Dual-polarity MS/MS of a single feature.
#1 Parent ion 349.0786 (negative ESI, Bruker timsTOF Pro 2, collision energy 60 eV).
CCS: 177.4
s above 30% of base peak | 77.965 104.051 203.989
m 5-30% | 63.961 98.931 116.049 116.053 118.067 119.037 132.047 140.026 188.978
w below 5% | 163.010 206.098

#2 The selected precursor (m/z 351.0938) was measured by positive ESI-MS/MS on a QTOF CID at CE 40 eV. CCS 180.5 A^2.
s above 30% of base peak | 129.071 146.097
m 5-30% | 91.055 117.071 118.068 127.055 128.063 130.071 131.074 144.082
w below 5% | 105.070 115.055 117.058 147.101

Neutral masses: 350.0859 from 349.0786 as [M-H]-; 350.0865 from 351.0938 as [M+H]+.
formula	C17H19ClN2O2S
fragments	from the [M+H]+ precursor, 146.097 C10H12N+, 129.071 C10H9+, 128.063 C10H8+, 127.055 C10H7+, 117.071 C9H9+
smiles	Cc1ccc(Cl)c(S(=O)(=O)NC2CNCC2c2ccccc2)c1
